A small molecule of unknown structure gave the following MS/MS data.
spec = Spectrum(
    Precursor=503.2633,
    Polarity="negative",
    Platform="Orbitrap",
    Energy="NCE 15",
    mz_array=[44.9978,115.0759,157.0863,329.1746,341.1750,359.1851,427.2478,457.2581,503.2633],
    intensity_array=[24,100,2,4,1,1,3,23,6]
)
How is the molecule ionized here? [M+HCOO]-
Q: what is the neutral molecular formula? C27H38O6
Which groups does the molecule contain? ester, ketone, alcohol, steroid-type tetracycle
Please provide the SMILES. C12CCC3=CC(=O)C=CC3(C)C1C(O)CC1(C)C2CCC1(O)C(=O)COC(=O)CC(C)(C)C
What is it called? prednisolone tebutate
